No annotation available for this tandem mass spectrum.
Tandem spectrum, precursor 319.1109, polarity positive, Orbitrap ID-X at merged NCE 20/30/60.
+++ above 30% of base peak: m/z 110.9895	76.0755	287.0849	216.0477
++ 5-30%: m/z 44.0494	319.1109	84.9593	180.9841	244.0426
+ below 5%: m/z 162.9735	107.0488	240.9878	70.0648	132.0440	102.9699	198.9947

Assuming [M+H]+, subtracting the adduct gives 319.1109 - 1.0073 = 318.1036 Da for the neutral.
5 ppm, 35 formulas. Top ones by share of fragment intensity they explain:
C16H18N2O3S -0.6 ppm, 91%
C11H19ClN6OS +2.1 ppm, 73%
C10H19N6O2PS +2.6 ppm, 74%
C9H18N8OS2 -2.8 ppm, 79%
C9H15FN8O2S +4.3 ppm, 74%
Alternative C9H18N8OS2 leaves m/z 216.0477 unexplained; C16H18N2O3S annotates it as C12H10NOS+.
In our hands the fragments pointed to C16H18N2O3S: -0.6 ppm, RDBE 9.
Given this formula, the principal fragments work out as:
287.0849 C15H15N2O2S+, loss of methanol (CH4O)
244.0426 C13H10NO2S+, loss of C3H9NO
216.0477 C12H10NOS+, loss of C4H9NO2
110.9895 C5H3OS+, loss of C11H16N2O2
76.0755 C3H10NO+, loss of C13H9NO2S
44.0494 C2H6N+, loss of C14H13NO3S
Each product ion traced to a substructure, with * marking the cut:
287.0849 *CCNC(=O)Cc1ccc(NC(=O)c2ccsc2)cc1
244.0426 *C(=O)Cc1ccc(NC(=O)c2ccsc2)cc1
216.0477 *Cc1ccc(NC(=O)c2ccsc2)cc1
110.9895 *C(=O)c1ccsc1
Conclusion: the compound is COCCNC(=O)Cc1ccc(NC(=O)c2ccsc2)cc1, formula C16H18N2O3S.
